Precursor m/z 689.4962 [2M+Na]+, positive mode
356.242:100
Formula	C18H31N5O
Fragments	356.242 C18H31N5NaO+
Instrument	Bruker timsTOF Pro 2
Collision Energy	40 eV
Ccs	262.9
